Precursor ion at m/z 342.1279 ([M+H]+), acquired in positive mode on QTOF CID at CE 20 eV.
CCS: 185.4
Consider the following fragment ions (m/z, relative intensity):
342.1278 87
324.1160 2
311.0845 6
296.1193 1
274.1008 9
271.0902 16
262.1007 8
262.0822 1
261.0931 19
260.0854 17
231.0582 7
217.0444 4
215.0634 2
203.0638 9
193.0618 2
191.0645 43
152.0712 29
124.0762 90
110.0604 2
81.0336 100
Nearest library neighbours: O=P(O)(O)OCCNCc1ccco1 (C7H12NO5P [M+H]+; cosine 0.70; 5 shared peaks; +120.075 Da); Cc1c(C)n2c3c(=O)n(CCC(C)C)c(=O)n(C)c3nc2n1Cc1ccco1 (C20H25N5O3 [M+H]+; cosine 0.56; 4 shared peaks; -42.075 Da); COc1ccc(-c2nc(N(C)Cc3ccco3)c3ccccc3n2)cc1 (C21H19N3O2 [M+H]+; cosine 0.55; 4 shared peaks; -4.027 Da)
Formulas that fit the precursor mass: C18H19N3O2S (+2.4 ppm), C7H16F5N7O3 (-8.4 ppm), C10H17F6N3O3 (+9.4 ppm); 66 CHNOPSFCl formulas within 10 ppm
Anyone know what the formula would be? C18H19N3O2S
Resolved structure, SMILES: Cc1nc(NC(=O)CN(C)Cc2ccco2)sc1-c1ccccc1
